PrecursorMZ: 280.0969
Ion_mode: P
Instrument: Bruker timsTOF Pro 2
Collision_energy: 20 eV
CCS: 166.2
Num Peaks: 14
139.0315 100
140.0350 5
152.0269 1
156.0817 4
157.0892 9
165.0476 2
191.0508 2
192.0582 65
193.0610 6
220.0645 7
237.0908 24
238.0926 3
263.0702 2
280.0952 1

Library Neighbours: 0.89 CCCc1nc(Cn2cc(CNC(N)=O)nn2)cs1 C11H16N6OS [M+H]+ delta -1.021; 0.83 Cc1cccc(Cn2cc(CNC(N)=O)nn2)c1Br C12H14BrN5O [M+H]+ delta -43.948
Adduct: [M+H]+
Neutral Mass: 279.0887
Candidate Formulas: C9H15ClFN5O2 (-0.7 ppm), C15H15F2NS (+1.1 ppm), C7H11F2N7O3 (+1.7 ppm), C12H14ClN5O (+3.4 ppm), C11H14N5O2P (+4.0 ppm); 31 CHNOPSFCl formulas within 10 ppm
Formula: C12H14ClN5O
Fragments: 237.0908 C11H14ClN4+; 220.0645 C11H11ClN3+; 139.0315 C8H8Cl+
Neutral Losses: CHNO (isocyanic acid) to 237.0908
Smiles: Cc1cc(Cl)ccc1Cn1cc(CNC(N)=O)nn1
